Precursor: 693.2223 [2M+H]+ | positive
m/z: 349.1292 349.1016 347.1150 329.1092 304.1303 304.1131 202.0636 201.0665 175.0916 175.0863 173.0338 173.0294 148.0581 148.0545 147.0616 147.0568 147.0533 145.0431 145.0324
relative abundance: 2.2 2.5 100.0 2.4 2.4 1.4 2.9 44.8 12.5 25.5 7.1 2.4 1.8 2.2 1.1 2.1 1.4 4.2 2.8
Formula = C19H14N4O3
Fragments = 347.1150 C19H15N4O3+; 201.0665 C11H9N2O2+; 175.0863 C10H11N2O+
Smiles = Cc1cc(O)c2cc(NC(=O)c3n[nH]c(=O)c4ccccc34)ccc2n1
Instrument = Bruker timsTOF Pro 2
Collision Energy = 60 eV
Ccs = 258.1
